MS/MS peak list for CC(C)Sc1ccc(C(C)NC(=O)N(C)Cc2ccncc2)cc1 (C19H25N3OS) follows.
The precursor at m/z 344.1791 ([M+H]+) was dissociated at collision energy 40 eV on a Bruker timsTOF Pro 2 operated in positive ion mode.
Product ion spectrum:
[103.0546,5] (C8H7+)|[104.0622,4] (C8H8+)|[109.0110,4] (C6H5S+)|[121.0765,22] (C7H9N2+)|[135.0268,10] (C8H7S+)|[137.0427,100] (C8H9S+)|[179.0896,25] (C11H15S+)
Ion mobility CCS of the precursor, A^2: 179.3
